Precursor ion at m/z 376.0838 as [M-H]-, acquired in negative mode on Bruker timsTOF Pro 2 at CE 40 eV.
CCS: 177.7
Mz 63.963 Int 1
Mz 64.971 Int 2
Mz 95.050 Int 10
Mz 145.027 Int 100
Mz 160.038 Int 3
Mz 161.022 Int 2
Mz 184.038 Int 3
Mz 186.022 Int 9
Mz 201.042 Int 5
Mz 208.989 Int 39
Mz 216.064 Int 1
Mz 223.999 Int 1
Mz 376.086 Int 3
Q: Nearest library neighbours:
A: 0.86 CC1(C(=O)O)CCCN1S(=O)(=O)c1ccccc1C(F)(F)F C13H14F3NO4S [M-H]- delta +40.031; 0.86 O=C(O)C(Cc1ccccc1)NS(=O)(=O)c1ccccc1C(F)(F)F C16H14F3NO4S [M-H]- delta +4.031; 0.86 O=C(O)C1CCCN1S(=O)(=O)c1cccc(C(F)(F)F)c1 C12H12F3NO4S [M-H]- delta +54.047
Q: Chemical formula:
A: C16H18F3NO4S
Q: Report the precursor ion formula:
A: C16H17F3NO4S-
Q: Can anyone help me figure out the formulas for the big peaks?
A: 208.989 C7H4F3O2S-, 186.022 C7H8NO3S-, 145.027 C7H4F3-, 95.050 C6H7O-
Q: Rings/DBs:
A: 7
Q: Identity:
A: N-[1-(5-ethylfuran-2-yl)-2-methoxyethyl]-2-(trifluoromethyl)benzene-1-sulfonamide
Q: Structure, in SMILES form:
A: c1(S(=O)(=O)NC(COC)c2ccc(CC)o2)ccccc1C(F)(F)F
